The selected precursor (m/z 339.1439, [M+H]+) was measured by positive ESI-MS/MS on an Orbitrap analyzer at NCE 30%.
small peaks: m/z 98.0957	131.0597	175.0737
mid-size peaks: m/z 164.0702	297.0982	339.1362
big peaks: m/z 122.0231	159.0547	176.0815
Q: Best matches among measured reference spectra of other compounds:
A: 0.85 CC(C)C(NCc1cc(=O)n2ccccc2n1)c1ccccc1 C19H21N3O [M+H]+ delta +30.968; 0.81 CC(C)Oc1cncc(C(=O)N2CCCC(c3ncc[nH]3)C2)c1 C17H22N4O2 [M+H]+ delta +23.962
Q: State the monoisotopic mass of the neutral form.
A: 338.1379
Q: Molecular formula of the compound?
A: C18H18N4O3
Q: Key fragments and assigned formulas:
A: 176.0815 C9H10N3O+; 164.0702 C9H10NO2+; 159.0547 C9H7N2O+
Q: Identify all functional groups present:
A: amide; benzene ring
Q: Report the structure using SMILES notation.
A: CC(=O)Nc1ccc(C=NNC(=O)CNC(=O)c2ccccc2)cc1
